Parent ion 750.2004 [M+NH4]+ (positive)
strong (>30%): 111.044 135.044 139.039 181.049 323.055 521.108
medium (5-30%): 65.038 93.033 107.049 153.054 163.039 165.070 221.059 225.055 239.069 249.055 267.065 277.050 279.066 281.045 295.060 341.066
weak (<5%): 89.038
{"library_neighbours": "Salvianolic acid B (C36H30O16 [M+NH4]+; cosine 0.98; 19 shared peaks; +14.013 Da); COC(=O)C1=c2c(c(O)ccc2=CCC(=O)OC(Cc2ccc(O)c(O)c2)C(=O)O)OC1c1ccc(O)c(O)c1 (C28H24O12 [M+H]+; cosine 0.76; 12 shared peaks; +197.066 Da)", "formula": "C37H32O16", "precursor_ion": "C37H36NO16+", "fragments": "521.108 C27H21O11+; 323.055 C18H11O6+; 181.049 C9H9O4+; 139.039 C7H7O3+; 111.044 C6H7O2+", "class": "Phenylpropanoids and polyketides > 2-arylbenzofuran flavonoids", "groups": "carboxylic acid, ester, phenol, methoxy, benzene ring", "smiles": "COC(=O)C(Cc1ccc(O)c(O)c1)OC(=O)C1c2c(C=CC(=O)OC(Cc3ccc(O)c(O)c3)C(=O)O)ccc(O)c2OC1c1ccc(O)c(O)c1", "name": "9''-Methyl salvianolate B", "instrument": "Orbitrap ID-X, MSn scans merged into one pseudo-MS2", "collision_energy": "NCE 15/20/40/60 merged"}
